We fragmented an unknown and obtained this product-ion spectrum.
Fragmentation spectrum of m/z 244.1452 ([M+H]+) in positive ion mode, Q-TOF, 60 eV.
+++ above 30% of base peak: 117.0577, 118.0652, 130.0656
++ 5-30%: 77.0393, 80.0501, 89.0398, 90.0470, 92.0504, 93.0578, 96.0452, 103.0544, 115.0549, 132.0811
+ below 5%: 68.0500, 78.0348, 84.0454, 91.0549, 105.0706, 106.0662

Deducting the [M+H]+ adduct from the precursor gives 244.1452 - 1.0073 = 243.1379 Da.
Accurate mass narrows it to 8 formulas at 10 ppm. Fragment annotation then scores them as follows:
C11H18FN3O2 -1.6 ppm, 23%
C14H17N3O +3.1 ppm, 100%
C7H14FN9 +9.5 ppm, 96%
m/z 96.0452 is explained by C14H17N3O as C5H6NO+; no subformula of C7H14FN9 matches it.
Highest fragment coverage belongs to C14H17N3O, which deviates by +3.1 ppm and has RDBE 8.
Peak-by-peak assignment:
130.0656 C9H8N+, loss of C5H10N2O
118.0652 C8H8N+, loss of C6H10N2O
117.0577 C8H7N+, loss of C6H11N2O
103.0544 C8H7+, loss of C6H11N3O
96.0452 C5H6NO+, loss of C9H12N2
Substructure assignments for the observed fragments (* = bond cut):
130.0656 *CCCC(*)c1cccnc1
118.0652 *CCC(*)c1cccnc1
117.0577 *CCC(*)c1cccnc1
96.0452 *Cc1ncc(C)o1
Final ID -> Cc1cnc(CN2CCCC2c2cccnc2)o1 | C14H17N3O
